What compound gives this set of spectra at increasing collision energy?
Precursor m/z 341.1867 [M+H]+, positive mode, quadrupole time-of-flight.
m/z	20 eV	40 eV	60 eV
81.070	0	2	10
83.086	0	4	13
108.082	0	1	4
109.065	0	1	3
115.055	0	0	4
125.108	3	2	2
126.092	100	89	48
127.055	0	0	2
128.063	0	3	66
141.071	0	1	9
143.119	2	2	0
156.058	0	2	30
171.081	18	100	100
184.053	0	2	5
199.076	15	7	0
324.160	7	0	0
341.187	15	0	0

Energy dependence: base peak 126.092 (C7H12NO+) at low CE -> 171.081 (C12H11O+) at high CE.
FRAGMENTS: 199.076 C13H11O2+; 171.081 C12H11O+; 156.058 C11H8O+; 128.063 C10H8+; 126.092 C7H12NO+; 83.086 C6H11+
FORMULA: C20H24N2O3
SMILES: O(C)c1ccc2cccc(CC(=O)NC3CCCC(C(N)=O)C3)c2c1
